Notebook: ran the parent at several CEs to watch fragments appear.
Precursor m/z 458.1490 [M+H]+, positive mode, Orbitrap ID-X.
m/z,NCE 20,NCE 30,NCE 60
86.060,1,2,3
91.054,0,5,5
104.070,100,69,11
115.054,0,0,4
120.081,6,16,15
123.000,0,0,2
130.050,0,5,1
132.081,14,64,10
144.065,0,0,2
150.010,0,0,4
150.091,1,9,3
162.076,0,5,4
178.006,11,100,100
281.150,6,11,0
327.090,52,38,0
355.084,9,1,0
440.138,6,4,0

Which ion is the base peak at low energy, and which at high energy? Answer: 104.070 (C4H10NO2+) and 178.006 (C9H5ClNO+), respectively.
Predicted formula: C23H24ClN3O5
What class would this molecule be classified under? Indoles and derivatives / Indolecarboxylic acids and derivatives
Name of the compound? Ingliforib
Give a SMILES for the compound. O=C(NC(Cc1ccccc1)C(O)C(=O)N1CC(O)C(O)C1)c1cc2cc(Cl)ccc2[nH]1
